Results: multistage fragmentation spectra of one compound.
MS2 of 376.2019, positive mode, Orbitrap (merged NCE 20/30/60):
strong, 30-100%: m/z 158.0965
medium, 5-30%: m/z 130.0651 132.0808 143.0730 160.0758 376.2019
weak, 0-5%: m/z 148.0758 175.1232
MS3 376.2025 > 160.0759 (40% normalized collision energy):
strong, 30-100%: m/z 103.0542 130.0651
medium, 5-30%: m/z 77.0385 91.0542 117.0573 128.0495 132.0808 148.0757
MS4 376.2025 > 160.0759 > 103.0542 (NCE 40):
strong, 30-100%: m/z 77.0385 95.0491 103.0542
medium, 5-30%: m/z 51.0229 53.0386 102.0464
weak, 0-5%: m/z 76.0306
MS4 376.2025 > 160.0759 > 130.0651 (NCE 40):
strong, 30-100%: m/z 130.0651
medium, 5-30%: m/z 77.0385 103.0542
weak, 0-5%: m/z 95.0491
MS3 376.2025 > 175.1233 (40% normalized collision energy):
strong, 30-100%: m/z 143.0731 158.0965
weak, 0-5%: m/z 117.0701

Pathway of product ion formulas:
C23H26N3O2+ -(C13H16N2O)-> C10H10NO+ -(C2H3NO)-> C8H7+
C23H26N3O2+ -(C13H16N2O)-> C10H10NO+ -(CH2O)-> C9H8N+
C23H26N3O2+ -(C12H11NO2)-> C11H15N2+
- The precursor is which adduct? [M+H]+
- Molecular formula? C23H25N3O2
- Best-matching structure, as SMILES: c12ccccc1c(CCNC(=O)CCn1ccc3cccc(OC)c31)cn2C
- What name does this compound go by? 3-(7-methoxy-1H-indol-1-yl)-N-[2-(1-methyl-1H-indol-3-yl)ethyl]propanamide
